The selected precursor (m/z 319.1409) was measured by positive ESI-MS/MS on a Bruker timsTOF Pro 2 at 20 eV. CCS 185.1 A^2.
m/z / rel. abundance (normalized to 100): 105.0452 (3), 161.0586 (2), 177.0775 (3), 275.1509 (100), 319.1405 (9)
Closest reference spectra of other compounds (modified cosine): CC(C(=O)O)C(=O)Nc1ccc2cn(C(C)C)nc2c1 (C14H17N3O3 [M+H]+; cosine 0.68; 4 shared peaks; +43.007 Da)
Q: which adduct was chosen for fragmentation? [M+H]+
Possible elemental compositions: C15H18N4O4 (+2.6 ppm), C16H19FN4S (+6.8 ppm), C12H22N4O4S (-8.0 ppm); 43 CHNOPSFCl formulas within 10 ppm
Which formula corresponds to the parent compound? C15H18N4O4
Looking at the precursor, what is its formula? C15H19N4O4+
Interpreted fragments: 275.1509 C14H19N4O2+, 177.0775 C8H9N4O+
Losses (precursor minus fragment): CO2 (carbon dioxide) to 275.1509
Annotation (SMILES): CC(C)(C)C(C(=O)O)C(=O)NCc1nc(-c2ccncc2)no1
